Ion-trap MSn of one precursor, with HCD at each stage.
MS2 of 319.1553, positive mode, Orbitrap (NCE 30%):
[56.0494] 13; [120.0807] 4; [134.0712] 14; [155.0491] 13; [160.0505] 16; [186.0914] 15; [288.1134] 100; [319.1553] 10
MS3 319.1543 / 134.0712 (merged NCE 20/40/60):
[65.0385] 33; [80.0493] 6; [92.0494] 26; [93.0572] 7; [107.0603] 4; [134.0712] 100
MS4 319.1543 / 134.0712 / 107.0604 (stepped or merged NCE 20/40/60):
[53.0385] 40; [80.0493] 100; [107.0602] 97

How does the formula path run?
C19H19N4O+, minus C12H11NO gives C7H8N3+, minus CHN gives C6H7N2+
What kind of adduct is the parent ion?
[M+H]+
Which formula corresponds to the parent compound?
C19H18N4O
Identify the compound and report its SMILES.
c1ccc(C2C(C(=O)NC)=C(C)Nc3nc4ccccc4n32)cc1
